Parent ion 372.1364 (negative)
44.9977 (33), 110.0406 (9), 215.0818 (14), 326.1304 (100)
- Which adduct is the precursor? [M+HCOO]-
- Which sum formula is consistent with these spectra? C18H18FN3O2
- Give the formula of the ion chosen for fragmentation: C19H19FN3O4-
- Formula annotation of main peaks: 326.1304 C18H17FN3O2-, 215.0818 C12H11N2O2-, 110.0406 C6H5FN-
- Total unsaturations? 11
- Propose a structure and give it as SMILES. O=C(Nc1cccc(F)c1)NC1CCCN(c2ccccc2)C1=O
- Instrument: Orbitrap ID-X
- Which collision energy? 20% (normalized)
